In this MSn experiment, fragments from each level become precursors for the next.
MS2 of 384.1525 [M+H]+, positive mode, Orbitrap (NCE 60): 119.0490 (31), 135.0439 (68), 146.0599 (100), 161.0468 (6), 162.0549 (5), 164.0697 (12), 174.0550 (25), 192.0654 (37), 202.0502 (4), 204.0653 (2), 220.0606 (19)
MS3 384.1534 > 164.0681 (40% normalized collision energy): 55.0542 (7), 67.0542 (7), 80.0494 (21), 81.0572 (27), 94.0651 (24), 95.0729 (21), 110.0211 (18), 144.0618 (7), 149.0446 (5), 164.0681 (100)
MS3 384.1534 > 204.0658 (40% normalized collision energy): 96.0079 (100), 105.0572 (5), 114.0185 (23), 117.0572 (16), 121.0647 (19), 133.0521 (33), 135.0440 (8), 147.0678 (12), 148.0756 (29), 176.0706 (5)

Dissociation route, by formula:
C18H21F3N3O3+ -(C11H12N2O3)-> C7H9F3N+
C18H21F3N3O3+ -(C7H11F3N2)-> C11H10NO3+
1. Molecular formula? C18H20F3N3O3
2. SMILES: FC(F)(F)CN1CCC(CNC(=O)c2ncoc2-c2ccc(OC)cc2)C1
3. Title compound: 5-(4-methoxyphenyl)-N-{[1-(2,2,2-trifluoroethyl)pyrrolidin-3-yl]methyl}-1,3-oxazole-4-carboxamide
